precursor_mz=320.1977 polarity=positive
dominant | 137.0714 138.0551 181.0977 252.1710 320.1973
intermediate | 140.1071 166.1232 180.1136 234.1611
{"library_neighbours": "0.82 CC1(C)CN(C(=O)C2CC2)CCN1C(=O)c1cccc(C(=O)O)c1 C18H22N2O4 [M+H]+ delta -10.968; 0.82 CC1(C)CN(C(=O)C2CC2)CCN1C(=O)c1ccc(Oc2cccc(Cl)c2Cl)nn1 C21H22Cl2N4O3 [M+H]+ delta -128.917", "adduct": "[M+H]+", "formula": "C17H25N3O3", "smiles": "CC(C)c1cc(C(=O)N2CCN(C(=O)C3CC3)CC2(C)C)no1", "name": "4-cyclopropanecarbonyl-2,2-dimethyl-1-[5-(propan-2-yl)-1,2-oxazole-3-carbonyl]piperazine", "instrument": "Bruker timsTOF Pro 2", "collision_energy": "20/40/60 eV combined", "ccs": "176.4"}
